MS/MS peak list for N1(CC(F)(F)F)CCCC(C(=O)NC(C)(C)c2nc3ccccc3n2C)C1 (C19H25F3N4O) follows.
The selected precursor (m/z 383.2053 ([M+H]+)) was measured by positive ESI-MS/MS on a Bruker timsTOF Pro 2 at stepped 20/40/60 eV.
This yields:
173.1079 (100, C11H13N2+), 383.2064 (67, C19H26F3N4O+), 133.0765 (28, C8H9N2+), 166.0843 (15, C7H11F3N+), 158.0844 (4, C10H10N2+), 92.0499 (3, C6H6N+), 132.0688 (3, C8H8N2+), 138.0529 (2, C5H7F3N+)
CCS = 182.7
